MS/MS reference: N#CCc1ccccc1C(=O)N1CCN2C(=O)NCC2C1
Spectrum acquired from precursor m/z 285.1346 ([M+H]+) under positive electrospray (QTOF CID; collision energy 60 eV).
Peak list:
89.0393 [0.62](C7H5+)  90.0344 [0.04](C6H4N+)  116.0503 [1.00](C8H6N+)  144.0451 [0.14](C9H6NO+)
Collision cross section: 156.8
